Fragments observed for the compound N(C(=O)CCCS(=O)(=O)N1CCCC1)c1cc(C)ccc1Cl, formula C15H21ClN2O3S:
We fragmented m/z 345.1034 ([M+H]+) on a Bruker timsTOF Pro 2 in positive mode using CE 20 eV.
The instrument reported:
high at m/z 204.069 [C8H14NO3S+] / 210.068 [C11H13ClNO+] / 274.030 [C11H13ClNO3S+].
mid at m/z 72.081 [C4H10N+] / 168.021 [C8H7ClNO+].
low at m/z 140.107.
